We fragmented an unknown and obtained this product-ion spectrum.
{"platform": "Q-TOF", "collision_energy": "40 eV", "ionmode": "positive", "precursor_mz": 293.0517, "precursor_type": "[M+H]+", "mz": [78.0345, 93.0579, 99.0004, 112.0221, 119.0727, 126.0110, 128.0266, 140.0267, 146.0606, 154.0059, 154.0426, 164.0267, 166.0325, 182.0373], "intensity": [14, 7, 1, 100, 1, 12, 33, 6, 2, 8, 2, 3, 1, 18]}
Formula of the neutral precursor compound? C14H13ClN2OS
Write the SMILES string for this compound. O=C(CCSc1ccccn1)Nc1ccccc1Cl
